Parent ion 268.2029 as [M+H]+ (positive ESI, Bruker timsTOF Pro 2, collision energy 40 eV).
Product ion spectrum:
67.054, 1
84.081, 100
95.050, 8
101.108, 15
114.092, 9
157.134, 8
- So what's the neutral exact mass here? 267.1947
- Give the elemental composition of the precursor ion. C14H26N3O2+
- What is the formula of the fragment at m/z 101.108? C5H13N2+
- Composition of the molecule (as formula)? C14H25N3O2
- What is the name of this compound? 1-[4-(1-aminocyclopentanecarbonyl)-1,4-diazepan-1-yl]propan-1-one
- Any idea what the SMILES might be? CCC(=O)N1CCCN(C(=O)C2(N)CCCC2)CC1
